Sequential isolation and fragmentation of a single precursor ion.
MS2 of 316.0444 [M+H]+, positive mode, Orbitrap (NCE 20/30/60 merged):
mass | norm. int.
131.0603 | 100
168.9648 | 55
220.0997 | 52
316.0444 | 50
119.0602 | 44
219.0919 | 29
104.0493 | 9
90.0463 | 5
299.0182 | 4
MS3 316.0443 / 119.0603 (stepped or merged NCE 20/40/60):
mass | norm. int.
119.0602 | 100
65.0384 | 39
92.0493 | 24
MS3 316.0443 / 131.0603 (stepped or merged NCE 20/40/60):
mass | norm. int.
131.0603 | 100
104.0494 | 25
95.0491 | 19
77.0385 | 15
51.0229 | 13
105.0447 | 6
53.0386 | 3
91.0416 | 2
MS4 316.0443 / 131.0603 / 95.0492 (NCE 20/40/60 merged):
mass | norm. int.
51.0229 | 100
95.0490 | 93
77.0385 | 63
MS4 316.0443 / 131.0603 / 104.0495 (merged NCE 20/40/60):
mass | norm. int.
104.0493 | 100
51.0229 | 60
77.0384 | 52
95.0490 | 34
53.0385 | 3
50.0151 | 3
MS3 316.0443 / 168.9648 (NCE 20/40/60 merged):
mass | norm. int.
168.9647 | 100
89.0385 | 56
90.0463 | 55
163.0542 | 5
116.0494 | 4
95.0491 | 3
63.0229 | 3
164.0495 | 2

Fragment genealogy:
C15H15BrN3+, minus C8H8BrN gives C7H7N2+
C15H15BrN3+, minus C7H8BrN gives C8H7N2+, minus CHN gives C7H6N+
C15H15BrN3+, minus C8H9N3 gives C7H6Br+
Which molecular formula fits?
C15H14BrN3
Assigned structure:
Brc1ccc(CNCc2nc3ccccc3[nH]2)cc1
